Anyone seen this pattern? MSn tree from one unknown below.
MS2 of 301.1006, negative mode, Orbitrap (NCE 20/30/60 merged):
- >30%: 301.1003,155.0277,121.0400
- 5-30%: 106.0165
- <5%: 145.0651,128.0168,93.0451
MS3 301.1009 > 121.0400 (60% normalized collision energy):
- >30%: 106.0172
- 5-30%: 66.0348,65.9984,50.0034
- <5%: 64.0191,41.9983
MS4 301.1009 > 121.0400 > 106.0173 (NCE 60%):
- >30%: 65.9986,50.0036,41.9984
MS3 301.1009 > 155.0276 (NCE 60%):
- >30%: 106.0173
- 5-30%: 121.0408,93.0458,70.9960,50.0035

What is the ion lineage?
C16H17N2O2S- -(C10H10O)-> C6H7N2OS-
Q: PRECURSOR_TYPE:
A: [M-H]-
Q: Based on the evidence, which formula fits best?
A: C16H18N2O2S
Q: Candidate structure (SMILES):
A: CNC(=O)c1ccsc1NC(=O)Cc1ccc(C)cc1C
